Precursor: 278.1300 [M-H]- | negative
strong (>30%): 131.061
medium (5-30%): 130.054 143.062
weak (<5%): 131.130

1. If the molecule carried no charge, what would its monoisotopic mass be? 279.1372
2. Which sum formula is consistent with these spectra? C17H17N3O
3. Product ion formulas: 143.062 C9H7N2-; 131.061 C8H7N2-; 130.054 C8H6N2-
4. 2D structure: Cc1cccc(C(=O)NCCc2nc3ccccc3[nH]2)c1
5. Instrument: Bruker timsTOF Pro 2
6. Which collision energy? 40 eV
7. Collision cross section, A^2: 169.7
